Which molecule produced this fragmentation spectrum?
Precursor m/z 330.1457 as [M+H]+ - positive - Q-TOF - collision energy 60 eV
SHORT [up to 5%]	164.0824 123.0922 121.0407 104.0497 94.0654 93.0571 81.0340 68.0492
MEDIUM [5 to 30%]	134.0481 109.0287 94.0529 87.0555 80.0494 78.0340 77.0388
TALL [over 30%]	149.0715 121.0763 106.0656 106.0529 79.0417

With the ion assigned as [M+H]+, the free molecule has mass 330.1457 - 1.0073 = 329.1384.
Against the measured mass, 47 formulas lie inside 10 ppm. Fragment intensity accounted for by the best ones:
C10H19N9O2S +0.6 ppm, 99%
C14H20FN3O5 -0.8 ppm, 99%
C17H19N3O4 +2.6 ppm, 99%
C10H16FN9O3 +7.3 ppm, 100%
C12H17F2N7O2 -8.4 ppm, 100%
Rather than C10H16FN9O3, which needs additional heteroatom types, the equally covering C17H19N3O4 is selected (+2.6 ppm, RDBE 10).
Assign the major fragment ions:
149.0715 C8H9N2O+, loss of C9H11NO3
134.0481 C7H6N2O+, loss of C10H14NO3
121.0763 C7H9N2+, loss of C10H11NO4
106.0656 C7H8N+, loss of C10H12N2O4
106.0529 C6H6N2+, loss of C11H14NO4
87.0555 C3H7N2O+, loss of C14H13NO3
80.0494 C5H6N+, loss of C12H14N2O4
79.0417 C5H5N+, loss of C12H15N2O4
78.0340 C5H4N+, loss of C12H16N2O4
Candidate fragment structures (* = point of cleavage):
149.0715 *C(=O)NC(C)c1cccnc1
134.0481 *C(=O)NC(*)c1cccnc1
121.0763 *NC(C)c1cccnc1
106.0656 *C(C)c1cccnc1
The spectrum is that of 3-[2-(1,3-dioxaindan-5-yloxy)ethyl]-1-[1-(pyridin-3-yl)ethyl]urea, C17H19N3O4, SMILES c1(OCCNC(=O)NC(C)c2cccnc2)ccc2c(c1)OCO2.
